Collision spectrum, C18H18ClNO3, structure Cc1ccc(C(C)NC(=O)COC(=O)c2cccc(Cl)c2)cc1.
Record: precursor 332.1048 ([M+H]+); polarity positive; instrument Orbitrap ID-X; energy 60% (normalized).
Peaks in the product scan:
Peak m/z  intensity
91.054    19
117.069   12
119.085   100
138.994   15
